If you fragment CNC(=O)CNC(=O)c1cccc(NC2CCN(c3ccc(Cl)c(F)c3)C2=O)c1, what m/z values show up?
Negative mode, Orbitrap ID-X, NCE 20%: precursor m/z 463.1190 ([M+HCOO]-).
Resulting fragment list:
mz,intensity
44.998,19
232.108,21
244.108,6
417.113,100
